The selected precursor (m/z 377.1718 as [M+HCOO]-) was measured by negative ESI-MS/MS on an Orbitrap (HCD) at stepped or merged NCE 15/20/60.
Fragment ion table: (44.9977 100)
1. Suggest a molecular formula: C18H24N2O4
2. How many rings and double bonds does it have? 8
3. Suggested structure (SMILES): NC(=O)CC1CN(C(=O)C2(OCc3ccccc3)CCOCC2)C1
